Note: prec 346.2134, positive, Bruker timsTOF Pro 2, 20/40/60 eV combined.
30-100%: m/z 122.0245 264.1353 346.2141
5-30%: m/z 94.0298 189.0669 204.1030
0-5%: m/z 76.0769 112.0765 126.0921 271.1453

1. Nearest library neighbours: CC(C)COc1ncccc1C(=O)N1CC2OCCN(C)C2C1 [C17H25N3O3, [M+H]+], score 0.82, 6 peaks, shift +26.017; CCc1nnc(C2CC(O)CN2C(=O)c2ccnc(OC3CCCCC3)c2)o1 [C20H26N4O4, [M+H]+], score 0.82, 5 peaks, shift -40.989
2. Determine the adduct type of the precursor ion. [M+H]+
3. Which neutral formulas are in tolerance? C19H27N3O3 (+2.6 ppm), C16H31ClF3NO (+4.3 ppm), C12H24FN9O2 (+7.0 ppm); 27 CHNOPSFCl formulas within 10 ppm
4. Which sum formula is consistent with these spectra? C19H27N3O3
5. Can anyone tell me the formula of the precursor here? C19H28N3O3+
6. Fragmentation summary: 264.1353 C13H18N3O3+; 122.0245 C6H4NO2+; 94.0298 C5H4NO+
7. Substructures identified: amide; tertiary amine; pyridine; morpholine; pyrrolidine
8. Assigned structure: CN1CCOC2CN(C(=O)c3ccnc(OC4CCCCC4)c3)CC21
